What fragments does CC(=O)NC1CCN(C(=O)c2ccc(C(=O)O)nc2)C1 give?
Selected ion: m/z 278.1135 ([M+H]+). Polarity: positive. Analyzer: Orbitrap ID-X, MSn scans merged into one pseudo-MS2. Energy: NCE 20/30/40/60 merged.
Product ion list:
[[43.018,19], [51.023,22], [70.065,49], [71.049,16], [78.034,28], [85.039,16], [96.044,26], [106.029,30], [111.092,21], [113.071,31], [122.024,19], [129.102,38], [155.081,100], [192.113,14], [250.119,20], [278.114,82]]
